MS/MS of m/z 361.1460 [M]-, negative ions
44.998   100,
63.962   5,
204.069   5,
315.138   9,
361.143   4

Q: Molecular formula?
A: C18H23N3O3S
Q: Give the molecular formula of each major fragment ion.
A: 44.998 CHO2-
Q: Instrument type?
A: Orbitrap ID-X
Q: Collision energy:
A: merged NCE 15/20/60
